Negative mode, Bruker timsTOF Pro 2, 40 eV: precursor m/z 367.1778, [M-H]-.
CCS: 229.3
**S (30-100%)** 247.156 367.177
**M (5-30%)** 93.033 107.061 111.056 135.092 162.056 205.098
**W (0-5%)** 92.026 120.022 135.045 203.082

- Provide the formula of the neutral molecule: C20H24N4O3
- Inferred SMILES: Cc1ncc(C(=O)N2CCN(C(=O)c3ccc(O)cc3)CC2)c(C(C)C)n1
